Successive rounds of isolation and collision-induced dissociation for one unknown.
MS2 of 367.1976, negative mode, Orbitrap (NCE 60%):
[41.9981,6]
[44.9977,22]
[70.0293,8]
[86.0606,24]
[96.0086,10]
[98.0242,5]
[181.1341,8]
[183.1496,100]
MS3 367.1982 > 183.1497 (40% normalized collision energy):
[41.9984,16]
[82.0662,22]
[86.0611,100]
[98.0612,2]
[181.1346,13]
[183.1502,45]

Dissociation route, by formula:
C17H27N4O5- -(C7H8N2O4)-> C10H19N2O-
Q: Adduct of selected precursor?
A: [M+HCOO]-
Q: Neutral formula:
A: C16H26N4O3
Q: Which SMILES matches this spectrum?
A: Cc1noc(C)c1NC(=O)N1CCCC(CNC(=O)C(C)C)C1
